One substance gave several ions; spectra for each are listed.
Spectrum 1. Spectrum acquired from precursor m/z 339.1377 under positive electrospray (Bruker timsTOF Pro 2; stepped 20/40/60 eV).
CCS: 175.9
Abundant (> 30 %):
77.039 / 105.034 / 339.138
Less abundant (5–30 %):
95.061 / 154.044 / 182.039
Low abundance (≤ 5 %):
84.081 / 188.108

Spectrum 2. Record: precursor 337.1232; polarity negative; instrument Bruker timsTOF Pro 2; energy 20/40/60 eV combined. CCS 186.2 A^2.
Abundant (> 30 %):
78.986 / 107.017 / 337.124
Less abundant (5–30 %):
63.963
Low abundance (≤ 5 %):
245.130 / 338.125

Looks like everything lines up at 338.1304 from 339.1377 as [M+H]+, 338.1305 from 337.1232 as [M-H]- neutral.
1. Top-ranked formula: C16H22N2O4S
2. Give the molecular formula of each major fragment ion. from the [M-H]- precursor, 107.017 C3H7O2S-, 78.986 CH3O2S-, 63.963 O2S-
3. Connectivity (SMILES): CCS(=O)(=O)CC(=O)NC1CCN(C(=O)c2ccccc2)CC1
4. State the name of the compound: N-(1-benzoylpiperidin-4-yl)-2-(ethanesulfonyl)acetamide
